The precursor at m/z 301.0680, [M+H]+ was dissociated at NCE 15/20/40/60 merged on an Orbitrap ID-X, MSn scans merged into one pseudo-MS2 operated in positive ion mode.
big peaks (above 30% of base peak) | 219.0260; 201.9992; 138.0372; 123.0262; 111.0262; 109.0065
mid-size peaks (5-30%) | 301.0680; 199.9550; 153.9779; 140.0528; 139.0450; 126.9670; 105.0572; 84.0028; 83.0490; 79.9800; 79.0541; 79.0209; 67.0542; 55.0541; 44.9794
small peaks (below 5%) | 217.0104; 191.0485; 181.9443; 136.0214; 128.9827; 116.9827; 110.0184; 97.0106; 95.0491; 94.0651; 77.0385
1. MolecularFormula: C12H16N2O3S2
2. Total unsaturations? 6
3. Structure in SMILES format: O=C(CC1CC1)NS(=O)(=O)N1CCc2sccc2C1
